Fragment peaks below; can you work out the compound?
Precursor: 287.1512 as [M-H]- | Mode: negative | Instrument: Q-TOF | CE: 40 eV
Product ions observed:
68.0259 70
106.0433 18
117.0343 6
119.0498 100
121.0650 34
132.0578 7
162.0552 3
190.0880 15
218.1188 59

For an [M-H]- ion, the uncharged species has mass 287.1512 + 1.0073 = 288.1585 Da.
Against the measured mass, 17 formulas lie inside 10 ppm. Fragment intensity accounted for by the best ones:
C15H20N4O2 -0.5 ppm, 100%
C10H21ClN8 +2.5 ppm, 100%
C8H20N10S -2.9 ppm, 100%
Although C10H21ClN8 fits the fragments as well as C15H20N4O2 does, the formula is C15H20N4O2 (-0.5 ppm, RDBE 8).
Going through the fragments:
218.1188 C13H16NO2-, loss of C2H3N3
190.0880 C11H12NO2-, loss of C4H7N3
121.0650 C8H9O-, loss of C7H10N4O
119.0498 C8H7O-, loss of C7H12N4O
68.0259 C2H2N3-, loss of C13H17NO2
Pretty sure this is N-[4-(4-hydroxyphenyl)butan-2-yl]-3-(1H-1,2,3-triazol-1-yl)propanamide, C15H20N4O2, SMILES CC(CCc1ccc(O)cc1)NC(=O)CCn1ccnn1.
